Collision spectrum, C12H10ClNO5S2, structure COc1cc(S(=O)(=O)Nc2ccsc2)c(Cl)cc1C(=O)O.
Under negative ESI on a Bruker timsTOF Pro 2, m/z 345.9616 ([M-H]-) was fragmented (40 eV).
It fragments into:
strong (>30%): 98.007 [C4H4NS-] 187.010 222.982 [C7H8ClO4S-] 250.972 [C10H5NO3S2-]
medium (5-30%): 96.999 [C4H3NS-] 141.982 157.007 [C7H6ClO2-] 159.015 174.014 180.989 186.002 188.999 190.006 194.967 195.976 201.026 215.965 230.989 238.010 266.976
